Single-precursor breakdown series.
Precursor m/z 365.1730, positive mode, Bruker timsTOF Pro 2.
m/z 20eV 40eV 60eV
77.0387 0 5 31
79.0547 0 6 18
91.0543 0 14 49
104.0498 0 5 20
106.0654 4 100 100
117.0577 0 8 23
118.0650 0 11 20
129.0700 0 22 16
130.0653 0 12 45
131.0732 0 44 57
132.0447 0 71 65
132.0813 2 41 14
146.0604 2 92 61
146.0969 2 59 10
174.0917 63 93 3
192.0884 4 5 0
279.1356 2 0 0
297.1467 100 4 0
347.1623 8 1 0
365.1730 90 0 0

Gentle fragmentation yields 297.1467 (C15H17N6O+) as the main ion, while stronger fragmentation makes 106.0654 (C7H8N+) the main ion.
Selected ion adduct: [M+H]+
Determine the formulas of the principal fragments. 297.1467 C15H17N6O+, 174.0917 C11H12NO+, 146.0969 C10H12N+, 146.0604 C9H8NO+, 132.0813 C9H10N+, 132.0447 C8H6NO+, 131.0732 C9H9N+, 130.0653 C9H8N+
Q: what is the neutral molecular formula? C19H20N6O2
Tentative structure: Cc1cc(C)n2nc(C(=O)NCc3cccc(NC(=O)C4CC4)c3)nc2n1
